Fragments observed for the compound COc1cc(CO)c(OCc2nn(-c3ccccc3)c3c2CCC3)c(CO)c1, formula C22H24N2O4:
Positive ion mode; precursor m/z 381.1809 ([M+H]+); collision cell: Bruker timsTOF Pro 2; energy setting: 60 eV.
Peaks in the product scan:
> 77.0391 0.185 <C6H5+>,
> 104.0502 0.143 <C7H6N+>,
> 117.0581 0.277,
> 128.0501 0.091,
> 129.0704 0.089,
> 130.0662 0.209,
> 142.0669 0.100,
> 156.0818 0.556,
> 168.0810 0.093 <C12H10N+>,
> 170.0959 0.237,
> 182.0844 0.119 <C12H10N2+>,
> 195.0928 0.105 <C13H11N2+>,
> 197.1080 1.000 <C13H13N2+>
